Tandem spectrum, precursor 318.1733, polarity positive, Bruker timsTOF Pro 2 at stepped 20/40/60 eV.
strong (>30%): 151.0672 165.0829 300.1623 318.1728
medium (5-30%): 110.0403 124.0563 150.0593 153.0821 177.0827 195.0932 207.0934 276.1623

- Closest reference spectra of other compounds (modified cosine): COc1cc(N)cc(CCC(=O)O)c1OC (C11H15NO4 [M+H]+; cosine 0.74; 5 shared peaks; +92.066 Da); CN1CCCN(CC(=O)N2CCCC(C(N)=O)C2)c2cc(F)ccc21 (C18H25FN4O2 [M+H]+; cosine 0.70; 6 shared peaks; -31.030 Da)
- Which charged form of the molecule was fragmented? [M+H]+
- What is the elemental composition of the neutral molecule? C16H20FN5O
- What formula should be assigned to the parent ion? C16H21FN5O+
- Functional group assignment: lactam; aniline nitrogen; benzene ring; aryl fluoride
- Structural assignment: CC(C)c1nc(CN2CCC(=O)N(C)c3cc(F)ccc32)n[nH]1
